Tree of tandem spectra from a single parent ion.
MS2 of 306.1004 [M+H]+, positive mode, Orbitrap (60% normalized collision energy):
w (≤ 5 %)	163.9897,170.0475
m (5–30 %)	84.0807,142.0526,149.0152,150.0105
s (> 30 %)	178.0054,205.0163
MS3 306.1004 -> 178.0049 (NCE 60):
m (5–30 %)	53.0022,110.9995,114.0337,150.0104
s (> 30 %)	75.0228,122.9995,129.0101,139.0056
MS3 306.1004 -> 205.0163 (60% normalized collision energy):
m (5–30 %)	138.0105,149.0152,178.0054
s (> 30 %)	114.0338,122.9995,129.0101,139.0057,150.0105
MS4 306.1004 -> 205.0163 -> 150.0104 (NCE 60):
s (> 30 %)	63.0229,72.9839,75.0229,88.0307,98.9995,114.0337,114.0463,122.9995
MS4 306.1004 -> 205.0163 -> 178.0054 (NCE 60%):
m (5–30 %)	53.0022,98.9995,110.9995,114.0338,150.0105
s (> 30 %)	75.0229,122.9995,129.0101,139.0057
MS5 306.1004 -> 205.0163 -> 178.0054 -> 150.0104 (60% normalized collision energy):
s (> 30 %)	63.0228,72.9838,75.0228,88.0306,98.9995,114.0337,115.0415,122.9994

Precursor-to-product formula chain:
C15H17ClN3O2+ -(C5H11NO)-> C10H6ClN2O+ -(C2HNO)-> C8H5ClN+
C15H17ClN3O2+ -(C5H11NO)-> C10H6ClN2O+ -(CHN)-> C9H5ClNO+ -(CO)-> C8H5ClN+
FORMULA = C15H16ClN3O2
SMILES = CCC1(O)CN(C(=O)c2cn[nH]c2-c2ccccc2Cl)C1
